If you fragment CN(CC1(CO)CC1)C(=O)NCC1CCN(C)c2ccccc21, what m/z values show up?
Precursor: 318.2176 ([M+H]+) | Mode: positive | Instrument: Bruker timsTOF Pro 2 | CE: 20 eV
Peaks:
s [above 30% of base peak]: 116.1074 [C6H14NO+], 203.1183 [C12H15N2O+]
m [5-30%]: 160.1124 [C11H14N+]
w [below 5%]: 98.0969 [C6H12N+], 300.2074 [C18H26N3O+], 318.2181 [C18H28N3O2+]
Ion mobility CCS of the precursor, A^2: 173.0
